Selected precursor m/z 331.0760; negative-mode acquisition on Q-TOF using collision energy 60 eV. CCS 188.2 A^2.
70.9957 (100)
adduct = [M-H]-
candidate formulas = C16H16N2O4S (+0.6 ppm), C11H14ClF5N4 (+1.7 ppm), C9H21N2O7PS (+7.7 ppm); 87 CHNOPSFCl formulas within 10 ppm
formula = C16H16N2O4S
rdbe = 10
smiles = O=C(c1sc(-c2ccccc2)nc1C)N1CCOC(C(=O)O)C1
